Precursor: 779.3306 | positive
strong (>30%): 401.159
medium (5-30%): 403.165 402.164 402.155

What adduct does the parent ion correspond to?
[2M+Na]+
So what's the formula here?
C21H22N4O3
Q: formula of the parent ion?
C42H44N8NaO6+
MS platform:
Bruker timsTOF Pro 2
Collision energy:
60 eV
CCS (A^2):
271.3
